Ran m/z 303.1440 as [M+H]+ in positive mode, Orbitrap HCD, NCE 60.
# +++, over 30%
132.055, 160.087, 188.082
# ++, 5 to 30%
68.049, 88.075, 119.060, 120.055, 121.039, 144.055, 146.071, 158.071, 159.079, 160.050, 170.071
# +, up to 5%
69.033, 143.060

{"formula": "C15H18N4O3", "smiles": "N#Cc1ccnc(N2CCOC(C(=O)N3CCOCC3)C2)c1"}
